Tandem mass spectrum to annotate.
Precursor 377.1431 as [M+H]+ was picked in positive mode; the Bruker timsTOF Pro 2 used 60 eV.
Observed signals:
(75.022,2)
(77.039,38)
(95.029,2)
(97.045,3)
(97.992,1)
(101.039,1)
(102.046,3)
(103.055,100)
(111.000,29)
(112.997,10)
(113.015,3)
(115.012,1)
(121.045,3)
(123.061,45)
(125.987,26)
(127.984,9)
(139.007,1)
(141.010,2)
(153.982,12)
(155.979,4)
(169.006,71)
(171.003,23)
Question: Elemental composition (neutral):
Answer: C20H22ClFN2O2
Question: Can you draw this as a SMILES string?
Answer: COc1ccc(Cl)cc1C(=O)N1CCN(C(C)c2cccc(F)c2)CC1
Question: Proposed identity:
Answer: 1-(5-chloro-2-methoxybenzoyl)-4-[1-(3-fluorophenyl)ethyl]piperazine
